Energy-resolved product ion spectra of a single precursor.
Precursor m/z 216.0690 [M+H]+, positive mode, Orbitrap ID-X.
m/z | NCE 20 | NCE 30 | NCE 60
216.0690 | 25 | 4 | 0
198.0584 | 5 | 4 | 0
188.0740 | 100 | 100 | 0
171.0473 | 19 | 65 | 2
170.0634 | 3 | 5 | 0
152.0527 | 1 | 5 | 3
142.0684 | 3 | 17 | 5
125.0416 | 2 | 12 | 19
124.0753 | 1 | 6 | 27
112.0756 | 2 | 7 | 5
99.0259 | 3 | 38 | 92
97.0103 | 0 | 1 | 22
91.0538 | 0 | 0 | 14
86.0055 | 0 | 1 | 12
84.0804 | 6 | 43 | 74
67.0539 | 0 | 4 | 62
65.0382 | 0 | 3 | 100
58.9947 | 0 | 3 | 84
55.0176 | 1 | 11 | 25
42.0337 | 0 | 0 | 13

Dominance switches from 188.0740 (C8H14NO2S+) to 65.0382 (C5H5+) across the collision energy range.
Formula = C9H13NO3S
Smiles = O=C(O)C1CSC2(CCCC2)C(=O)N1
Name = (8S)-10-OXO-6-THIA-9-AZASPIRO[4.5]DECANE-8-CARBOXYLIC ACID
